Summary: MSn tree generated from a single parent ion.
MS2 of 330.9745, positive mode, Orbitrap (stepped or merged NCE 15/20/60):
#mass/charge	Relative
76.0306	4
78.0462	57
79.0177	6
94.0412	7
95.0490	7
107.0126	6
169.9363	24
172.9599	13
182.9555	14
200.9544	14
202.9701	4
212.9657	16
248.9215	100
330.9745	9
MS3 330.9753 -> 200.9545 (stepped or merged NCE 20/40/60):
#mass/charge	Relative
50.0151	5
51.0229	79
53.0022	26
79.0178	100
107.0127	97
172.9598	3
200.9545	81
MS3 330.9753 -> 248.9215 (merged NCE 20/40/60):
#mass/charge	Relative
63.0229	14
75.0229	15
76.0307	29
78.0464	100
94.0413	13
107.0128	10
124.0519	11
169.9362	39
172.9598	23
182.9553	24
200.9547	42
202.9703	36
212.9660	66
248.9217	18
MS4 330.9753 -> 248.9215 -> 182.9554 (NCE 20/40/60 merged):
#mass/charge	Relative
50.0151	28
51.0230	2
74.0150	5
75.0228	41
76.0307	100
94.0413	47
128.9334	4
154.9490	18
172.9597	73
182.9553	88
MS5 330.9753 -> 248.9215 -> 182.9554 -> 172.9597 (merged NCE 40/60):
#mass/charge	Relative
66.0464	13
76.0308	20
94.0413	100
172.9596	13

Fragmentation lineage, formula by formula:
C11H12BrN2O3S+ -(C4H6N2)-> C7H6BrO3S+
adduct: [M+H]+
formula: C11H11BrN2O3S
smiles: COc1cc(S(=O)(=O)n2ccc(C)n2)ccc1Br
name: 1-bromo-2-methoxy-4-[(3-methylpyrazolyl)sulfonyl]benzene
